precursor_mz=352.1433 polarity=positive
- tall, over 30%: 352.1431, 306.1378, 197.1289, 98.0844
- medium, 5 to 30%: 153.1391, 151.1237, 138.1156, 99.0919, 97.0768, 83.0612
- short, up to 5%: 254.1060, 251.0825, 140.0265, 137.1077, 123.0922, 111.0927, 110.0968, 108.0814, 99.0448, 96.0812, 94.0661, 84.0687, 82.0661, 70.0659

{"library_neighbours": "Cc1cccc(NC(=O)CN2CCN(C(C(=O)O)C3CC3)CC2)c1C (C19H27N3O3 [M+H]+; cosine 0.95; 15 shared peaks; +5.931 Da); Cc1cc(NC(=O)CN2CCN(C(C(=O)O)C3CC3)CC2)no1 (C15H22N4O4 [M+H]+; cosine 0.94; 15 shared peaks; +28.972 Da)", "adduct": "[M+H]+", "candidate_formulas": "C17H22ClN3O3 (+3.0 ppm), C16H22N3O4P (+3.5 ppm), C15H24ClF2N3S (+3.6 ppm), C18H17N5O3 (+8.2 ppm); 65 CHNOPSFCl formulas within 10 ppm", "formula": "C17H22ClN3O3", "neutral_losses": "CH2O2 (formic acid (or H2O + CO)) to 306.1378", "name": "2-(4-{[(2-chlorophenyl)carbamoyl]methyl}piperazin-1-yl)-2-cyclopropylacetic acid", "smiles": "O=C(CN1CCN(C(C(=O)O)C2CC2)CC1)Nc1ccccc1Cl", "instrument": "Bruker timsTOF Pro 2", "collision_energy": "20/40/60 eV combined", "ccs": "184.2"}
